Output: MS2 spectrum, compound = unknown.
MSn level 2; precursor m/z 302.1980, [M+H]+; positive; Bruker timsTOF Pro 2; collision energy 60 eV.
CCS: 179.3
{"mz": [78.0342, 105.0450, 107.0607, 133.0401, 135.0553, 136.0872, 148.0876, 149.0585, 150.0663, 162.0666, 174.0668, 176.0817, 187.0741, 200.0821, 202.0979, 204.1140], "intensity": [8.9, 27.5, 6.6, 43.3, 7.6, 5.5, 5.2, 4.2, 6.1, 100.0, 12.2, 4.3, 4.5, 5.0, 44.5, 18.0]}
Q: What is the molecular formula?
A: C16H23N5O
Q: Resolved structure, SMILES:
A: CCC(CC#N)NC(=O)Nc1ccc(N2CCCC2)nc1C
